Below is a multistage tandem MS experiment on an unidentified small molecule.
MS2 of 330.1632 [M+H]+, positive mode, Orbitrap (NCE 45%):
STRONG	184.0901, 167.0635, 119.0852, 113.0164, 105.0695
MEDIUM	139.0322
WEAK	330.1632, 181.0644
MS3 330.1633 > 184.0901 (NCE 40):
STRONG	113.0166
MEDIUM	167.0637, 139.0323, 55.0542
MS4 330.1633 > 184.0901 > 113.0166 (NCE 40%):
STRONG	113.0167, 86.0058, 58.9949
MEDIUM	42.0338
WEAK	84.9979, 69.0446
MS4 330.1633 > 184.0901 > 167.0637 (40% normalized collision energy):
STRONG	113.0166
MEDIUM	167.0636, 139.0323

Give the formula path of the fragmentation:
C18H24N3OS+ -(C10H10O)-> C8H14N3S+ -(C4H9N)-> C4H5N2S+
C18H24N3OS+ -(C10H10O)-> C8H14N3S+ -(H3N)-> C8H11N2S+
formula	C18H23N3OS
smiles	c1cccc(C)c1CCC(=O)NC1CCN(c2nccs2)CC1
